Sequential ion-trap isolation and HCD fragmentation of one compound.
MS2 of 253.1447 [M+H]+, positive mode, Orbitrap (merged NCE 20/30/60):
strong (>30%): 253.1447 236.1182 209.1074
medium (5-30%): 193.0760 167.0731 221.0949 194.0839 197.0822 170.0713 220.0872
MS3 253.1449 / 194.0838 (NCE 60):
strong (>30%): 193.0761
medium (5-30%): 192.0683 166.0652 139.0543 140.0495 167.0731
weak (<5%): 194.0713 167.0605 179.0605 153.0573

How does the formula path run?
C15H17N4+, minus C2H7N2 gives C13H10N2+
FORMULA: C15H16N4
SMILES: CC1CCN(c2cccc(-n3cccn3)c2C#N)C1
